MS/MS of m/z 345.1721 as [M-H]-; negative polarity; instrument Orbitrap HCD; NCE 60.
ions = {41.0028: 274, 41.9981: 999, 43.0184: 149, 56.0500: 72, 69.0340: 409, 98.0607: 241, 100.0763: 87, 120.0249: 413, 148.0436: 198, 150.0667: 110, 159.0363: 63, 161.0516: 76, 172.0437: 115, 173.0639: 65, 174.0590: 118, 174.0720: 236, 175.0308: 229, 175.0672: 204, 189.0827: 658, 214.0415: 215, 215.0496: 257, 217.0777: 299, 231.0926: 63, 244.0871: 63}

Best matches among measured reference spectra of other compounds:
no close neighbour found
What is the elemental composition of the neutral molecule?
C18H23FN4O2
Annotate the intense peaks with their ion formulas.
217.0777 C12H10FN2O-, 189.0827 C11H10FN2-, 69.0340 C4H5O-, 41.9981 CNO-, 41.0028 C2HO-
What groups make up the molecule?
alcohol, urea, benzene ring, piperidine, pyrazole, aryl fluoride
Candidate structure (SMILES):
CCCc1c(NC(=O)N2CCC(O)CC2)cnn1-c1cccc(F)c1
